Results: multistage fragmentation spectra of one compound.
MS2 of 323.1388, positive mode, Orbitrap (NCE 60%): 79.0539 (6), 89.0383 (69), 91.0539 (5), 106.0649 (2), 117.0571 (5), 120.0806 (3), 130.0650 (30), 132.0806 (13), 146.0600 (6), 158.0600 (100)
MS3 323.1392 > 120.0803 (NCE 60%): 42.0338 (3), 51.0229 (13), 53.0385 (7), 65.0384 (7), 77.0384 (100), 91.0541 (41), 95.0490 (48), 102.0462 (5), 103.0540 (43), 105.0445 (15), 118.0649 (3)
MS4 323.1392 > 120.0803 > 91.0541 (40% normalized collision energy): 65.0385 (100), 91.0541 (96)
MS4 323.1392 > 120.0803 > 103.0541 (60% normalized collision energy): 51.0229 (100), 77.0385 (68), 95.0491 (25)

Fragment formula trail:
C19H19N2O3+ -(C11H9NO3)-> C8H10N+ -(CH3N)-> C7H7+
C19H19N2O3+ -(C11H9NO3)-> C8H10N+ -(H3N)-> C8H7+
Q: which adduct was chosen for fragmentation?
[M+H]+
Determine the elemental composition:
C19H18N2O3
Can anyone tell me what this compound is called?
EiM08-36801
Structure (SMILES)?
Cn1c(C(=O)NC(Cc2ccccc2)C(=O)O)cc2ccccc21
